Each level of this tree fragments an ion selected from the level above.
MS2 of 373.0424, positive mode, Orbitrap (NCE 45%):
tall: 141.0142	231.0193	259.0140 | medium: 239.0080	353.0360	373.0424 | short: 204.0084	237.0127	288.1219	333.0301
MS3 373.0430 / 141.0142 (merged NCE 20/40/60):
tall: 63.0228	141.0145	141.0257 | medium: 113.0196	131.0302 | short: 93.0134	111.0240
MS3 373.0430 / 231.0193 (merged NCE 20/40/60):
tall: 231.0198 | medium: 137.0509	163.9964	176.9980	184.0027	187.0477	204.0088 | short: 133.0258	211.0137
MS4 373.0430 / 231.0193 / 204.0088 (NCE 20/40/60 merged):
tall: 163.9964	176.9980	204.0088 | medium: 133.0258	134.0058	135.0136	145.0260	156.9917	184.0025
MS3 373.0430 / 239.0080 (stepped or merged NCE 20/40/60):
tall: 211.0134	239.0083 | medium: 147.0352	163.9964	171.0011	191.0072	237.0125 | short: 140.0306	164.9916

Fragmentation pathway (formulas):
C16H10F5N2OS+, minus C9H7F3N2S gives C7H3F2O+
C16H10F5N2OS+, minus C7H4F2O gives C9H6F3N2S+, minus CHN gives C8H5F3NS+
C16H10F5N2OS+, minus C6H5F3 gives C10H5F2N2OS+
How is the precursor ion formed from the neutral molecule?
[M+H]+
Predicted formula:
C16H9F5N2OS
Write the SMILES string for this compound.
Cc1cc(C(F)(F)F)nc2sc(C(=O)c3ccc(F)cc3F)c(N)c12
Compound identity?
[3-amino-4-methyl-6-(trifluoromethyl)thieno[2,3-b]pyridin-2-yl](2,4-difluorophenyl)methanone
